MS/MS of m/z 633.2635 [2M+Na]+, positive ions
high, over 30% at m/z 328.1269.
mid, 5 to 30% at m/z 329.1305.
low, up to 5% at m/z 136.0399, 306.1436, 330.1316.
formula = C15H19N3O4
fragments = 328.1269 C15H19N3NaO4+, 136.0399 C7H6NO2+
smiles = CCCN(C(=O)c1cccn(C)c1=O)C1CC(=O)N(C)C1=O
instrument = Bruker timsTOF Pro 2
collision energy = 20/40/60 eV combined
ccs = 239.0
